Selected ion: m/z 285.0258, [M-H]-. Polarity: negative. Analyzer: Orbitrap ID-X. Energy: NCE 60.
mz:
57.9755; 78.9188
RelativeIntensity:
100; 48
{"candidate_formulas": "C15H11ClN2S (-0.2 ppm), C7H6F4N4O4 (+2.0 ppm), C11H14Cl2F2O2 (-2.8 ppm); 24 CHNOPSFCl formulas within 5 ppm", "formula": "C15H11ClN2S", "smiles": "c1ccc(-n2c(-c3ccccc3)c[nH]c2=S)cc1Cl"}
